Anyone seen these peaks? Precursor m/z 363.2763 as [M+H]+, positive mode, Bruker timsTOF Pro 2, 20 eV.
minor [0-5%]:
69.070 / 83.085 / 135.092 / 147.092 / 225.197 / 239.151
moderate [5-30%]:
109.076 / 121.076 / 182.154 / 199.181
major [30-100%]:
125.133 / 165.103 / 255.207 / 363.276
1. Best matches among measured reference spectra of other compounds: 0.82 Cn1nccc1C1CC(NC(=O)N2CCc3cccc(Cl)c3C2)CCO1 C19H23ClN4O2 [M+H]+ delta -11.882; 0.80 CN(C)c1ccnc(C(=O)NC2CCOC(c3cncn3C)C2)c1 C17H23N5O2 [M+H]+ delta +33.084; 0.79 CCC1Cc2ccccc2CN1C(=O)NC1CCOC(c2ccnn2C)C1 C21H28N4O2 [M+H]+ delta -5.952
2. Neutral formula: C20H34N4O2
3. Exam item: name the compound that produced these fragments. 3-(2-tert-butylcyclopentyl)-3-methyl-1-[2-(1-methyl-1H-pyrazol-5-yl)oxan-4-yl]urea
4. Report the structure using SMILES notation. CN(C(=O)NC1CCOC(c2ccnn2C)C1)C1CCCC1C(C)(C)C
